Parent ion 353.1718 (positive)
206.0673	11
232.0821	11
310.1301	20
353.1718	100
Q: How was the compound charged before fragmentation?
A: [M+H]+
Q: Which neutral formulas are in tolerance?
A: C18H20N6O2 (-0.7 ppm), C16H29ClO6 (-2.1 ppm), C11H25FN8S2 (+5.0 ppm); 30 CHNOPSFCl formulas within 5 ppm
Q: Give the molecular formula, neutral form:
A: C18H20N6O2
Q: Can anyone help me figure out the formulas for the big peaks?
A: 310.1301 C16H16N5O2+; 232.0821 C10H10N5O2+; 206.0673 C8H8N5O2+
Q: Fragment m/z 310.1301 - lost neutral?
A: C2H5N
Q: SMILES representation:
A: Cc1cccc(N2CCN(C(=O)c3[nH]nc4c(=O)[nH]cnc34)CC2)c1C
Q: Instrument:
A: Orbitrap ID-X
Q: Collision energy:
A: 20% (normalized)
